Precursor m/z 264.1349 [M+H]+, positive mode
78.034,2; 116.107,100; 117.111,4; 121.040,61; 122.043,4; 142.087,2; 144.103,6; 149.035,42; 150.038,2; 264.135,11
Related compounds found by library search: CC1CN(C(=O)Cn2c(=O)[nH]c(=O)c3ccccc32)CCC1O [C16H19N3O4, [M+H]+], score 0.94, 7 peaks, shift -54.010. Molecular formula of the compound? C13H17N3O3. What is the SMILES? CC1(C)CN(C(=O)C(=O)Nc2ccccn2)CCO1. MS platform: Bruker timsTOF Pro 2. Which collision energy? 20 eV. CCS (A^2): 163.1.
